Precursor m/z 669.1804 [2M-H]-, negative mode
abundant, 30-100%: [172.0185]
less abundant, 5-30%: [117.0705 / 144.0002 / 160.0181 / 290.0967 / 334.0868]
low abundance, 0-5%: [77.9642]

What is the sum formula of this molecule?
C15H17N3O4S
Assign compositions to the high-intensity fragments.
290.0967 C14H16N3O2S-, 172.0185 C5H6N3O2S-, 117.0705 C9H9-
Functional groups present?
carboxylic acid; sulfonamide; benzene ring; pyrrolidine; pyrazole
Putative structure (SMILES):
Cc1[nH]ncc1S(=O)(=O)N1CC(C(=O)O)C(c2ccccc2)C1
What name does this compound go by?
rac-(3R,4S)-1-[(5-methyl-1H-pyrazol-4-yl)sulfonyl]-4-phenylpyrrolidine-3-carboxylic acid
Which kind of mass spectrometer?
Bruker timsTOF Pro 2
CE:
60 eV
Collision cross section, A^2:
252.6
